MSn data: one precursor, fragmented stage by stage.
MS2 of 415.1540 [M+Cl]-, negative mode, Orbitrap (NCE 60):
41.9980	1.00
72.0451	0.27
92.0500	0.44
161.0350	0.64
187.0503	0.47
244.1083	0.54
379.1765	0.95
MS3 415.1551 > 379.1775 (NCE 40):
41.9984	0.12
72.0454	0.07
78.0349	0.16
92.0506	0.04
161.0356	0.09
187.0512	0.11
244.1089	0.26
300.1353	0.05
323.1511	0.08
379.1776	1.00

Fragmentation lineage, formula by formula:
C21H24ClN4O3- -(ClH)-> C21H23N4O3-
Formula	C21H24N4O3
Smiles	CCC(=O)N1CCCN(C(=O)c2cccc(NC(=O)c3cccnc3)c2)CC1
Name	N-[3-(4-propanoyl-1,4-diazepane-1-carbonyl)phenyl]pyridine-3-carboxamide
